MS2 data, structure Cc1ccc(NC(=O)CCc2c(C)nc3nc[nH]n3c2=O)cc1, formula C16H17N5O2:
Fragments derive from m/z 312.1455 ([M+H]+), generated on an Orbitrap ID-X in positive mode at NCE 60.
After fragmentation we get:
tall [above 30% of base peak]	163.0611 [C7H7N4O+]
medium [5-30%]	109.0506 [C4H5N4+] / 135.0550 / 135.0663 [C6H7N4+] / 177.0770 [C8H9N4O+]
short [below 5%]	111.0298 / 149.0819 [C7H9N4+]
